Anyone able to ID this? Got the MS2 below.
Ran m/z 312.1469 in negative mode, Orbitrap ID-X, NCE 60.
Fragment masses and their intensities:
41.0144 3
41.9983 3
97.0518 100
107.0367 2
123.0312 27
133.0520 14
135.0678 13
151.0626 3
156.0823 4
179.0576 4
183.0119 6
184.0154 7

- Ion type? [M-H]-
- Give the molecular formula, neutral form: C16H19N5O2
- Suggested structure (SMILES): CCc1ccccc1N1CC(C(=O)Nc2n[nH]c(C)n2)CC1=O
